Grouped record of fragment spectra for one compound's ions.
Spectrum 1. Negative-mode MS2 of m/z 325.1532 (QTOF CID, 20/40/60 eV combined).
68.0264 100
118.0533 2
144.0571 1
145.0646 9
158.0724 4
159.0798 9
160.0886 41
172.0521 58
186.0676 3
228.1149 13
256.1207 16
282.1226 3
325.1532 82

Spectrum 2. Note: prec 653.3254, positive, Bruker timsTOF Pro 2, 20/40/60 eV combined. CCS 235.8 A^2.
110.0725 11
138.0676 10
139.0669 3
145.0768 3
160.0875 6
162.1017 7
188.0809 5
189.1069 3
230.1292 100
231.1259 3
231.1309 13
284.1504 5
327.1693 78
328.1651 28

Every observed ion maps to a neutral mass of 326.1605 from 325.1532 as [M-H]-, 326.1591 from 653.3254 as [2M+H]+.
Formula	C15H18N8O
Fragments	from the [M-H]- precursor, 256.1207 C13H14N5O-; 228.1149 C13H14N3O-; 159.0798 C11H11O-; 145.0646 C10H9O-; 68.0264 C2H2N3-
Smiles	Cc1ccc(NC(=O)CCCn2cncn2)cc1-n1nnnc1C
